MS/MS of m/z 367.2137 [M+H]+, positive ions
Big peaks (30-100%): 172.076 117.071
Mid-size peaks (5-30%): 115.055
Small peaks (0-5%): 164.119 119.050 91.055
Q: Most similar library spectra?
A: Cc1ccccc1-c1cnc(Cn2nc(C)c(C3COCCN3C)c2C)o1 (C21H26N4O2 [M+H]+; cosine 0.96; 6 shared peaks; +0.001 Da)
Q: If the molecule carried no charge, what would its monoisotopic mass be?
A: 366.2056
Q: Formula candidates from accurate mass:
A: C15H32Cl2N6 (-0.3 ppm), C21H26N4O2 (+2.3 ppm), C18H30ClF3N2 (+4.0 ppm); 40 CHNOPSFCl formulas within 10 ppm
Q: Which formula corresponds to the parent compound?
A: C21H26N4O2
Q: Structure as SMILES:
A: Cc1ccc(-c2cnc(Cn3nc(C)c(C4COCCN4C)c3C)o2)cc1
Q: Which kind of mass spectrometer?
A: Bruker timsTOF Pro 2
Q: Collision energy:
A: 40 eV
Q: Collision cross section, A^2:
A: 199.8
